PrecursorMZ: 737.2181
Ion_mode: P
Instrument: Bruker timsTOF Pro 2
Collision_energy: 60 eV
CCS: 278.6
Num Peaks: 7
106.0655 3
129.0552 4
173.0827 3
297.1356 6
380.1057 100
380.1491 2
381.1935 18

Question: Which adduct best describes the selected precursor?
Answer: [2M+Na]+
Question: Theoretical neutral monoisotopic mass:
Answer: 357.1147
Question: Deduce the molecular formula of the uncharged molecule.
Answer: C18H19N3O3S
Question: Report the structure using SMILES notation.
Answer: CC(O)CN(c1ccccc1)S(=O)(=O)c1cnn(-c2ccccc2)c1
